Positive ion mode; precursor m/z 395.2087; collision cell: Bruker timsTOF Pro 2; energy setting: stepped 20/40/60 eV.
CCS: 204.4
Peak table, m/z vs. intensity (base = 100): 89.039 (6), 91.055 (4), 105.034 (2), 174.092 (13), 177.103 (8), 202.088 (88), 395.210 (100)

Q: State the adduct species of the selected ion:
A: [M+H]+
Q: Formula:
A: C22H26N4O3
Q: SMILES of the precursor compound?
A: O=C(NCc1cccc(N2CCOCC2)n1)c1ccc(CN2CCCC2=O)cc1
